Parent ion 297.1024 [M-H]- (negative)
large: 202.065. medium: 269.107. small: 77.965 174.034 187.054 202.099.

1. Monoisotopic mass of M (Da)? 298.1100
2. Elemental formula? C12H18N4O3S
3. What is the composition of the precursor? C12H17N4O3S-
4. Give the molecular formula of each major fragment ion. 269.107 C11H17N4O2S-; 202.065 C7H12N3O2S-
5. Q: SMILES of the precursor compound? CCn1nc(C)c(S(=O)(=O)NCCc2cnoc2)c1C
6. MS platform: Orbitrap ID-X
7. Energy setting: NCE 30%
